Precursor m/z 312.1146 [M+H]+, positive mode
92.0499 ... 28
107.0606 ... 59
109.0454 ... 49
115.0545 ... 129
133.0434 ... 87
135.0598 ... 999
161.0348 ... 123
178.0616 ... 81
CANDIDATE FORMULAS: C17H14FN3O2 (+1.0 ppm), C19H18ClNO (-1.2 ppm), C15H19FNO3P (-4.3 ppm), C12H14F5N3O (+5.2 ppm); 40 CHNOPSFCl formulas within 10 ppm
FORMULA: C17H14FN3O2
FRAGMENTS: 178.0616 C8H8N3O2+; 161.0348 C8H5N2O2+; 135.0598 C9H8F+; 133.0434 C9H6F+; 115.0545 C9H7+
SMILES: O=C(NC1CCc2ccc(F)cc21)c1ccc2[nH]c(=O)[nH]c2c1
INSTRUMENT: Bruker timsTOF Pro 2
COLLISION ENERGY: 40 eV
CCS: 177.9
